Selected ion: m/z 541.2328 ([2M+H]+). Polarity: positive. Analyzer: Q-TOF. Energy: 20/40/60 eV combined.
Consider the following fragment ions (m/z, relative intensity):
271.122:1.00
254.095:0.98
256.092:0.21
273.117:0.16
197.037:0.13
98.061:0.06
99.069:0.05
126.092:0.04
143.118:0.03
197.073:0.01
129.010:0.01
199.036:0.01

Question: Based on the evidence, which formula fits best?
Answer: C13H19ClN2O2
Question: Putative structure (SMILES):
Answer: NCCCNC(=O)CCCOc1ccccc1Cl
